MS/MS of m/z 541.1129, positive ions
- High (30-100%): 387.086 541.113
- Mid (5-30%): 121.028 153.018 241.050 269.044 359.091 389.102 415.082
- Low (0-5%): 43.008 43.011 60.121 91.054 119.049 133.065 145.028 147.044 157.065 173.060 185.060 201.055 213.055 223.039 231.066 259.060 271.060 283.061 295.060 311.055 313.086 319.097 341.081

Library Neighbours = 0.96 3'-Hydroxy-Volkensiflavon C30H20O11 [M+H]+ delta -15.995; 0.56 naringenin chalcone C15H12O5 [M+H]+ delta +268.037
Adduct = [M+H]+
Formula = C30H20O10
Fragments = 415.082 C24H15O7+, 389.102 C23H17O6+, 387.086 C23H15O6+, 241.050 C14H9O4+, 121.028 C7H5O2+
Diagnostic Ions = 153.018 = flavonoid A-ring RDA ion (1,3A+)
Smiles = c1cc(C2Oc3cc(O)cc(O)c3C(=O)C2c2c(O)cc(O)c3c(=O)cc(-c4ccc(O)cc4)oc23)ccc1O
Name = Volkensiflavone
Main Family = Clusiaceae
Instrument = Orbitrap ID-X
Collision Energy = merged NCE 15/20/30/60
